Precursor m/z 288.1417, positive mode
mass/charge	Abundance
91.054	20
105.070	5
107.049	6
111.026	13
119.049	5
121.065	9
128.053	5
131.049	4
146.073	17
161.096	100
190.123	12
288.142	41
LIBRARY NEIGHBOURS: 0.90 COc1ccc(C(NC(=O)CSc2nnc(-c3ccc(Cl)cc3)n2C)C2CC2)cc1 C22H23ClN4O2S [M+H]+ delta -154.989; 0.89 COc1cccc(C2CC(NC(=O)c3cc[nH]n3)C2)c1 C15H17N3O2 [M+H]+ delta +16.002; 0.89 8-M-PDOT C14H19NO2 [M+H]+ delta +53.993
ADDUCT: [M+H]+
FORMULA: C17H21NOS
FRAGMENTS: 190.123 C12H16NO+; 161.096 C11H13O+; 146.073 C10H10O+; 111.026 C6H7S+; 91.054 C7H7+
DIAGNOSTIC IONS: 91.054 = benzyl/tropylium
RDBE: 8
SMILES: COc1cccc2c1CCC(NCCc1cccs1)C2
INSTRUMENT: Orbitrap ID-X
COLLISION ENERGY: stepped or merged NCE 20/30/60
